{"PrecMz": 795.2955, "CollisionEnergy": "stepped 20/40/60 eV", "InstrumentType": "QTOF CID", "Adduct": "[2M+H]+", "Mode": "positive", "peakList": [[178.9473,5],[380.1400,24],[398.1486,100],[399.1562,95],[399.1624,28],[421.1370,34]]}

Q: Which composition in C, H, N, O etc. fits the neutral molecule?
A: C19H22F3N3OS
Q: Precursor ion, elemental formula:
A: C38H45F6N6O2S2+
Q: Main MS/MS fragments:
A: 380.1400 C19H21F3N3S+
Q: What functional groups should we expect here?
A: amide, secondary amine, benzene ring, piperidine, thiazole, trifluoromethyl
Q: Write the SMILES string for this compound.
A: O=C(Cc1csc(CCC(F)(F)F)n1)NC1CNCCC1c1ccccc1
